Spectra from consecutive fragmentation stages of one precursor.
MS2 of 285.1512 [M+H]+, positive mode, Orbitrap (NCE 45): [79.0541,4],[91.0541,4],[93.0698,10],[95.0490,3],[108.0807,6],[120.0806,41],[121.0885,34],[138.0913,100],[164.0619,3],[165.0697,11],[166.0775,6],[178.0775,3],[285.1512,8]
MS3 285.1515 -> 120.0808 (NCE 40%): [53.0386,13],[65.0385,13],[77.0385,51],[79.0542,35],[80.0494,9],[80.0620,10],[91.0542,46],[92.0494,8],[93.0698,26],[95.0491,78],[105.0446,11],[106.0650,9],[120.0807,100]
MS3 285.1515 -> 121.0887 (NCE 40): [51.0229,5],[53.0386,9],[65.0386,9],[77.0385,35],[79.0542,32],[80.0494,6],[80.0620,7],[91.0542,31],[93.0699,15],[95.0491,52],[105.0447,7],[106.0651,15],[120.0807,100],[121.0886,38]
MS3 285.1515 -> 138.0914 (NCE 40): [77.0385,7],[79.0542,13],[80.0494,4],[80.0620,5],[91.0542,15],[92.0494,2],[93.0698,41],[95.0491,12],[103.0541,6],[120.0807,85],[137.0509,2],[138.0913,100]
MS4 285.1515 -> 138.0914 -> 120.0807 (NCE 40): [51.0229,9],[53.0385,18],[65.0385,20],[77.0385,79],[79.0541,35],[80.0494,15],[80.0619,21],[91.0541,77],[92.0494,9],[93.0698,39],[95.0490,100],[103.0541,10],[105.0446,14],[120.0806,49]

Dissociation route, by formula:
C16H18FN4+ -(C8H8FN3)-> C8H10N+
- State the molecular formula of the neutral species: C16H17FN4
- Structure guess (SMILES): c1(CNc2nc3ccc(F)cc3n2C)ccc(C)c(C)n1
